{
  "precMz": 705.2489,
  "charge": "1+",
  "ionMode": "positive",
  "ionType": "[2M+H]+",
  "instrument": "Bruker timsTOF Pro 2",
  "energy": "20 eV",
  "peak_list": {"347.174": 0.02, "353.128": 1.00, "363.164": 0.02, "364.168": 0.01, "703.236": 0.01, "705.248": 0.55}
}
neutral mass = 352.1205
formula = C15H20N4O4S
